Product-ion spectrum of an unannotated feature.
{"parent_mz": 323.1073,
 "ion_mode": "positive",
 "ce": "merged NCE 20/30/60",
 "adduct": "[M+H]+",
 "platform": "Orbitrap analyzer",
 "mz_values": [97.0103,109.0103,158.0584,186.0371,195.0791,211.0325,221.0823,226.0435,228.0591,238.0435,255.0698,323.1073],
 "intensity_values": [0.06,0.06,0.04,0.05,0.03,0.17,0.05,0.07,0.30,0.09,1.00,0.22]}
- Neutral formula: C16H14N6S
- Predicted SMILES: c1cnc2ncnc(NCC(c3ccsc3)n3cccn3)c2c1
